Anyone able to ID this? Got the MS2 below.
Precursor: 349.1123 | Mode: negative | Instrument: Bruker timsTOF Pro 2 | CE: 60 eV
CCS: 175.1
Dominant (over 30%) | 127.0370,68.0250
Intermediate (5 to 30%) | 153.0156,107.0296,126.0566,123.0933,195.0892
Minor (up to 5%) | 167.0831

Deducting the [M-H]- adduct from the precursor gives 349.1123 + 1.0073 = 350.1196 Da.
Of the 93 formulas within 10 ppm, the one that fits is C16H16F2N4O3 (+1.5 ppm, RDBE 10).
Annotated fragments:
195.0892 C8H11N4O2-, loss of C8H4F2O
153.0156 C8H3F2O-, loss of C8H12N4O2
127.0370 C7H5F2-, loss of C9H10N4O3
126.0566 C6H8NO2-, loss of C10H7F2N3O
107.0296 C7H4F-, loss of C9H11FN4O3
68.0250 C2H2N3-, loss of C14H13F2NO3
The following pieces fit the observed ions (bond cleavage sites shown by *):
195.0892 *NC1CC(C(=O)O)CC1n1ccnn1
153.0156 *C(=O)Cc1cccc(F)c1F
127.0370 *Cc1cccc(F)c1F
126.0566 *NC1CC(C(=O)O)CC1*
Solution: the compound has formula C16H16F2N4O3 and SMILES O=C(Cc1cccc(F)c1F)NC1CC(C(=O)O)CC1n1ccnn1.
Stereoisomers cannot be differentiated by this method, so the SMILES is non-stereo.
